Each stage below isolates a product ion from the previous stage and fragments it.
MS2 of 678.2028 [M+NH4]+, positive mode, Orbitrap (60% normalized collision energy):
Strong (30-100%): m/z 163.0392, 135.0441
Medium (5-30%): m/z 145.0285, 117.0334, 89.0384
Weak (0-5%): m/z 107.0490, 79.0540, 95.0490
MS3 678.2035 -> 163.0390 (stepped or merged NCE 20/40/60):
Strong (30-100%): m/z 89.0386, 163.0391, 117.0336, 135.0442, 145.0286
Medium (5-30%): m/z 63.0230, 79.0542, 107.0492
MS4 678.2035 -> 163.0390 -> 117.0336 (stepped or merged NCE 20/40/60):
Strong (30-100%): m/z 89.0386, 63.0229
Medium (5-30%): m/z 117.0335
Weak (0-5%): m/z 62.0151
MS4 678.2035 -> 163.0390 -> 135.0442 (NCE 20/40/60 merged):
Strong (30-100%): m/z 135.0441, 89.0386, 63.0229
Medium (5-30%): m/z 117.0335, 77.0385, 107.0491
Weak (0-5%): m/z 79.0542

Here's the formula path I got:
C31H36NO16+ -(C22H29NO13)-> C9H7O3+ -(CH2O2)-> C8H5O+
C31H36NO16+ -(C22H29NO13)-> C9H7O3+ -(CO)-> C8H7O2+
Question: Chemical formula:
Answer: C31H32O16
Question: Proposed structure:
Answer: CC(O)(CC(=O)O)CC(=O)OC1C(OC(=O)C=Cc2ccc(O)c(O)c2)CC(O)(C(=O)O)CC1OC(=O)C=Cc1ccc(O)c(O)c1
